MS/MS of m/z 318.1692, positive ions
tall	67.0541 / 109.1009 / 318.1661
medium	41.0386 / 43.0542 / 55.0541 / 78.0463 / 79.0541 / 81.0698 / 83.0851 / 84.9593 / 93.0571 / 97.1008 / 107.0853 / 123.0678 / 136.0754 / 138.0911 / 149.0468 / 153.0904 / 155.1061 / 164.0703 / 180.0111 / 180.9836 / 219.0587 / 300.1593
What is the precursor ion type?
[M+H]+
What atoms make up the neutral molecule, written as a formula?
C18H23NO4
What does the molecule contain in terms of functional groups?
lactone, amide, methoxy, benzene ring
Identified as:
N-(2-methoxy-5-methylphenyl)-4,7,7-trimethyl-3-oxo-2-oxabicyclo[2.2.1]heptane-1-carboxamide
Propose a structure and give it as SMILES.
O=C1OC2(C(=O)Nc3cc(C)ccc3OC)CCC1(C)C2(C)C
Instrument:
Orbitrap ID-X, MSn scans merged into one pseudo-MS2
Energy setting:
merged NCE 20/30/40/60
